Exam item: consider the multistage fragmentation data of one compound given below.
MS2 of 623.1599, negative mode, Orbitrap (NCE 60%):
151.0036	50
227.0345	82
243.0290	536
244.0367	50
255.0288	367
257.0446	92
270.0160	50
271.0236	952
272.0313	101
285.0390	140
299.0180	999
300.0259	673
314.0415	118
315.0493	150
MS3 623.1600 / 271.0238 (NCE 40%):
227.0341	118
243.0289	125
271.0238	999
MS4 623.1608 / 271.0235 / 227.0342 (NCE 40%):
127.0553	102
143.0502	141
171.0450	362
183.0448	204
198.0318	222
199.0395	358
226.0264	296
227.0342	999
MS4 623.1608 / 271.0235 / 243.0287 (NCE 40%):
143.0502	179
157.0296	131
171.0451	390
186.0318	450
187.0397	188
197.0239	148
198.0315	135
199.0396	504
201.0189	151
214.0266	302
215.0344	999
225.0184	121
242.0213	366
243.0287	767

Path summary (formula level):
C28H31O16-, minus C14H24O10 gives C14H7O6-, minus CO2 gives C13H7O4-
C28H31O16-, minus C14H24O10 gives C14H7O6-, minus CO gives C13H7O5-
Adduct	[M-H]-
Formula	C28H32O16
Np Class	Shikimates and Phenylpropanoids / Flavonoids
Smiles	COc1cc(-c2oc3cc(O)cc(O)c3c(=O)c2OC2OC(COC3OC(C)C(O)C(O)C3O)C(O)C(O)C2O)ccc1O
